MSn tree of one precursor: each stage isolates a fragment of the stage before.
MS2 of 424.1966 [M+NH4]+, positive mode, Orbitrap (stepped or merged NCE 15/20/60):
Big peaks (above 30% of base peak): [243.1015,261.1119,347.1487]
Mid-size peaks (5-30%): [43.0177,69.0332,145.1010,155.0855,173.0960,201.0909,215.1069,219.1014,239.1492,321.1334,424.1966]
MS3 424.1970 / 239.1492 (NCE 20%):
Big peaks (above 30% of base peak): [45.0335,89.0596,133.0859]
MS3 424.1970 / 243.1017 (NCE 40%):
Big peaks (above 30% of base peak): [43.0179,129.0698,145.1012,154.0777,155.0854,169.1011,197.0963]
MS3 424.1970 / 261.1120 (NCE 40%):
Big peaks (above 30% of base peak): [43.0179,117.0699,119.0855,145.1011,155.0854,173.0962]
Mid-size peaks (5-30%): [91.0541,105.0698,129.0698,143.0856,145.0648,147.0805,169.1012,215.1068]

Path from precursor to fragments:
C21H30NO8+, minus C6H15NO5 gives C15H15O3+
C21H30NO8+, minus C6H13NO4 gives C15H17O4+
Best-fit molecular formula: C21H26O8
Compound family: Prenol lipids / Terpene lactones
Annotated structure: C1(=C)C(=O)OC2CC(C)C=CC(=O)C(C)(O)C(OC(C)=O)C(OC(=O)C(=C)C)C12
